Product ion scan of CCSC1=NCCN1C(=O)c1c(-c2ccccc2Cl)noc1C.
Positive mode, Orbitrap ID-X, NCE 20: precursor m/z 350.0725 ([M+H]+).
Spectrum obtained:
major [30-100%]: 131.0635 178.0053 220.0160 350.0722
moderate [5-30%]: 253.0102 263.0580
